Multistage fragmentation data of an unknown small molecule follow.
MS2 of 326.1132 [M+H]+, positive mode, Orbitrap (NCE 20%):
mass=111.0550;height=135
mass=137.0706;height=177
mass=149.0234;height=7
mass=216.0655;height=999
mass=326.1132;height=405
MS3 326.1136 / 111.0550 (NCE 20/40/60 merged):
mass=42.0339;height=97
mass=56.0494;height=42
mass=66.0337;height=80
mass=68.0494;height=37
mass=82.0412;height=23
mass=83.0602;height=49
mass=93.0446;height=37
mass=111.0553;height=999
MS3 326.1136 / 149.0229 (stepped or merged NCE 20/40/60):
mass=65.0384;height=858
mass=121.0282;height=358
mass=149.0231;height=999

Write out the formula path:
C17H16N3O4+, minus C12H9NO3 gives C5H7N2O+
{"formula": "C17H15N3O4", "smiles": "Cc1ccc(=O)n(CCNC(=O)c2cc(=O)c3ccccc3o2)n1"}
